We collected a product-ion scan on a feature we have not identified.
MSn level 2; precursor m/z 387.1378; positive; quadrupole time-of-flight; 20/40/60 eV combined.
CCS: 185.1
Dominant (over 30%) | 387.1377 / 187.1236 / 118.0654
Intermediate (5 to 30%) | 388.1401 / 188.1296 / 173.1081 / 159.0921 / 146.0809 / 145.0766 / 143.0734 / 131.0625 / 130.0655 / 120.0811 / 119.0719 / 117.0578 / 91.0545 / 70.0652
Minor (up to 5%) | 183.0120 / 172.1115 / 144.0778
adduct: [M+H]+
neutral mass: 386.1300
precursor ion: C20H23N2O4S+
fragments: 187.1236 C12H15N2+; 173.1081 C11H13N2+; 145.0766 C9H9N2+; 143.0734 C10H9N+; 130.0655 C9H8N+; 120.0811 C8H10N+; 118.0654 C8H8N+; 117.0578 C8H7N+
diagnostic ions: 91.0545 = benzyl/tropylium; 70.0652 = pyrrolinium (proline/pyrrolidine immonium)
formula: C20H22N2O4S
rdbe: 11
groups: tertiary amine, aniline nitrogen, sulfonamide, benzene ring, pyrrolidine
smiles: O=S(=O)(c1ccc2c(c1)OCCO2)N1CC2CCCN2Cc2ccccc21
name: 9-(2,3-dihydro-1,4-benzodioxine-6-sulfonyl)-3,9-diazatricyclo[8.4.0.0,3,7]tetradeca-1(14),10,12-triene
